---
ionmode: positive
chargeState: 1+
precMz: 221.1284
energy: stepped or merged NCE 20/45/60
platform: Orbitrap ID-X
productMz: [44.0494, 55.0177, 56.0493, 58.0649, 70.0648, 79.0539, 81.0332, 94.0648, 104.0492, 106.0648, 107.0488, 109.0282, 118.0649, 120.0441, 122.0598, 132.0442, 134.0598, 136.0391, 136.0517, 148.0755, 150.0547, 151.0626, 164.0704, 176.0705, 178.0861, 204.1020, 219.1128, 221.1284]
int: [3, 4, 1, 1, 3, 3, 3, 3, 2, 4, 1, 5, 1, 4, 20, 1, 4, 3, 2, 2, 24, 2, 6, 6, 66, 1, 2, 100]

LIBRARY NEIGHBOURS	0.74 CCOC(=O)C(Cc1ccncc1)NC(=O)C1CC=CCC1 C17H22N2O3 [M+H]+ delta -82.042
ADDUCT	[M+H]+
NEUTRAL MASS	220.1212
FORMULA	C12H16N2O2
PRECURSOR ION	C12H17N2O2+
RDBE	6
CLASS	Piperazines
NAME	Eltoprazine
SMILES	c1cc2c(c(N3CCNCC3)c1)OCCO2
